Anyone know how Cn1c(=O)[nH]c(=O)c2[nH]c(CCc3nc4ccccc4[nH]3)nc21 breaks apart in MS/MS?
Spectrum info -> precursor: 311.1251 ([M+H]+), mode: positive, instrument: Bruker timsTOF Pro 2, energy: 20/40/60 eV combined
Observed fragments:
92.0499[9%]
104.0492[2%]
119.0604[7%]
131.0605[25%]
132.0687[73%]
145.0763[54%]
150.0647[4%]
170.0699[6%]
172.0852[6%]
193.0716[4%]
240.1234[5%]
268.1177[3%]
311.1253[100%]
CCS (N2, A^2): 199.4
